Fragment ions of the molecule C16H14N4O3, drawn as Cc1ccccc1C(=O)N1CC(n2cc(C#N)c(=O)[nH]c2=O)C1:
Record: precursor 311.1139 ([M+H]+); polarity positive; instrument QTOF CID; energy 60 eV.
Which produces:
- tall, over 30%: 91.0546 [C7H7+]
- medium, 5 to 30%: 65.0386,119.0499 [C8H7O+]
